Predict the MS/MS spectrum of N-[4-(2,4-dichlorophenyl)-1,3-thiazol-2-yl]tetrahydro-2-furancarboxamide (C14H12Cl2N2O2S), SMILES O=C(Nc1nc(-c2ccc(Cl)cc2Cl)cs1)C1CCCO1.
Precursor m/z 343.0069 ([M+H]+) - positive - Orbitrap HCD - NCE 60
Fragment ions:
244.9703/100 C9H7Cl2N2S+ | 71.0490/82 C4H7O+
210.0015/27 | 167.9795/22
202.9484/7 | 43.0542/6 C3H7+
217.9595/5 | 41.0386/5 C3H5+
182.9906/4 | 270.9496/3 C10H5Cl2N2OS+
